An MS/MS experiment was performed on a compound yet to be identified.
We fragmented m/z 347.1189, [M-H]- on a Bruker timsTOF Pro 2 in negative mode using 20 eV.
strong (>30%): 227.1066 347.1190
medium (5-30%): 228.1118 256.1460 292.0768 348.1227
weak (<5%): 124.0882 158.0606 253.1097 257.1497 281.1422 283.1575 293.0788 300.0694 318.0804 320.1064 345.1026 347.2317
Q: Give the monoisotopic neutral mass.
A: 348.1256
Q: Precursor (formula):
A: C16H19N4O3S-
Q: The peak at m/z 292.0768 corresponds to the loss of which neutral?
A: C3H5N
Q: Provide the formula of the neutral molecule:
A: C16H20N4O3S
Q: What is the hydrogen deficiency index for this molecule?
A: 9
Q: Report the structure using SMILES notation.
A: n1c(C)c(C)c(NC(=O)c2cccc(S(=O)(=O)NC3CC3)c2)n1C
